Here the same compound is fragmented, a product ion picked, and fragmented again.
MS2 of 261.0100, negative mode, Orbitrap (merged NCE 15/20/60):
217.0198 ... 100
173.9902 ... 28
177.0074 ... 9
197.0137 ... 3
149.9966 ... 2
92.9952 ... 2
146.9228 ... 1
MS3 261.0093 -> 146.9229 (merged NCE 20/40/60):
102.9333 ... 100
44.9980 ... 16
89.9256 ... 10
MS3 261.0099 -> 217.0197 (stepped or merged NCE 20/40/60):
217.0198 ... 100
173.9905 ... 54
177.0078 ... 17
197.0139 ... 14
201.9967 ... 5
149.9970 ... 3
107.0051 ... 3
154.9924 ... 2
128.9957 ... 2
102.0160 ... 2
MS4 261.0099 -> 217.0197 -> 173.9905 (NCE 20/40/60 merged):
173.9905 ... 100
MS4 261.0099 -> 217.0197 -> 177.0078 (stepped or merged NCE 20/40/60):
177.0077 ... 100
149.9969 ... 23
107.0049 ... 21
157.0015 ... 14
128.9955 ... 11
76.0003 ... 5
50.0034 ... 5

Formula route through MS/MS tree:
C7H3F6N2O2- -(CO2)-> C6H3F6N2- -(CH3N2)-> C5F6-
C7H3F6N2O2- -(CO2)-> C6H3F6N2- -(F2H2)-> C6HF4N2-
Identify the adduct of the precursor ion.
[M-H]-
Determine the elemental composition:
C7H4F6N2O2
Suggested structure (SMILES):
Cn1nc(C(F)(F)F)c(C(=O)O)c1C(F)(F)F
What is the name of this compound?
1-methyl-3,5-bis(trifluoromethyl)-1H-pyrazole-4-carboxylic acid
